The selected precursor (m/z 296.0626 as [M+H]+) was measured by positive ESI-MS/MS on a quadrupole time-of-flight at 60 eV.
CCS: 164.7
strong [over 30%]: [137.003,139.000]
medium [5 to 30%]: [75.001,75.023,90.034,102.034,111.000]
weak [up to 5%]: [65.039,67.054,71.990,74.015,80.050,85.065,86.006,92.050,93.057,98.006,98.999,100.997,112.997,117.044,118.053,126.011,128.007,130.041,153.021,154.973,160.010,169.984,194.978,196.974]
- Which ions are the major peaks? 111.000 C6H4Cl+; 75.023 C6H3+; 67.054 C5H7+
- To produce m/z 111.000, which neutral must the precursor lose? C7H11N3OS
- MolecularFormula: C13H14ClN3OS
- Determine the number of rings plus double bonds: 8
- SMILES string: c1(-c2nnc(NCC3CCCO3)s2)ccccc1Cl
